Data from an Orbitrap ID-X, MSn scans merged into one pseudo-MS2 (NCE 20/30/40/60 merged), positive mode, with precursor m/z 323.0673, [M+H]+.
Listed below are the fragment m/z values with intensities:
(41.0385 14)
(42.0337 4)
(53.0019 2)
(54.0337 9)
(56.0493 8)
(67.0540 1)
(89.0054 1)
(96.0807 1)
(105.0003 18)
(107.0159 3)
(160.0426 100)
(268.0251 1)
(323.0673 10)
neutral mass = 322.0599
formula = C12H13F3N2O3S
fragments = 160.0426 C6H10NO2S+, 105.0003 C3H5O2S+, 41.0385 C3H5+
rdbe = 6
smiles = O=S(=O)(C1CC1)N1CC(Oc2ccnc(C(F)(F)F)c2)C1
